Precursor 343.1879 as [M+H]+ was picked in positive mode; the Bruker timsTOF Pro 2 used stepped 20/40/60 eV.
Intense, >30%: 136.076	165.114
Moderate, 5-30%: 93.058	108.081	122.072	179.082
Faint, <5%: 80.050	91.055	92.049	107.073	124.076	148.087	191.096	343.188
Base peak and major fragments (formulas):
179.082 C9H11N2O2+; 165.114 C8H13N4+; 136.076 C8H10NO+; 122.072 C6H8N3+; 108.081 C7H10N+
m/z 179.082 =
C9H11N2O2+
Identify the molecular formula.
C17H22N6O2
RDBE:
10
Annotated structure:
c1(C)cc(C)[nH]c(=O)c1CNC(=O)N1CCN(c2ncccn2)CC1
